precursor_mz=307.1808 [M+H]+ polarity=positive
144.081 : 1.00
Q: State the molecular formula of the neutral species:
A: C20H22N2O
Q: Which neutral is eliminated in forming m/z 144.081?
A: C10H13NO
Q: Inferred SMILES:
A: c12ccc(CNC(=O)CCCc3ccccc3)cc1cc(C)[nH]2
Q: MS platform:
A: Orbitrap ID-X
Q: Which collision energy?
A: NCE 15%
